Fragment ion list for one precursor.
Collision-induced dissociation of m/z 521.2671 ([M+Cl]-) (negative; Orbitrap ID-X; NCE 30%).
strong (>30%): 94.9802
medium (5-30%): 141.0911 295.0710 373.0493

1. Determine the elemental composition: C29H42O6
2. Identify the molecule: Hydrocortisone cypionate
3. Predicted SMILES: CC12CCC(=O)C=C1CCC1C2C(O)CC2(C)C1CCC2(O)C(=O)COC(=O)CCC1CCCC1
